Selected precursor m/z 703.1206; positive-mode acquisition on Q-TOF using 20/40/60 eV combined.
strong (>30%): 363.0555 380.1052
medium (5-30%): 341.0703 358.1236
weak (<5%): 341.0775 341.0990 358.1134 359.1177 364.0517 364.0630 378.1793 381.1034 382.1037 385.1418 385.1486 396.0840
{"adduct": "[2M+Na]+", "formula": "C13H16N4O3S2", "smiles": "Cc1nnc(NS(=O)(=O)c2ccc(NC(=O)C(C)C)cc2)s1"}
